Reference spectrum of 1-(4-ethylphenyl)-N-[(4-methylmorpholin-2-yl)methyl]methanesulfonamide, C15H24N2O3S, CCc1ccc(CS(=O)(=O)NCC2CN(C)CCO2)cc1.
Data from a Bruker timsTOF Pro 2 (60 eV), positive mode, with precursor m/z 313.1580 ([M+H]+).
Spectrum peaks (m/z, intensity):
Large [above 30% of base peak]	91.055; 104.063; 119.086
Medium [5-30%]	77.039; 78.047; 79.055; 93.071; 103.055; 115.055; 117.070
